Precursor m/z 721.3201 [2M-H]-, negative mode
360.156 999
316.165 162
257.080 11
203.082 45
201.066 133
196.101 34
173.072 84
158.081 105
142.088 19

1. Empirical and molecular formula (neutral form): C18H23N3O5
2. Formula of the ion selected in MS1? C36H45N6O10-
3. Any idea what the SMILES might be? O=C(O)CN(C(=O)C1CC(=O)N(Cc2ccccn2)C1)C1CCOCC1
4. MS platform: Bruker timsTOF Pro 2
5. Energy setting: 40 eV
6. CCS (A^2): 261.1
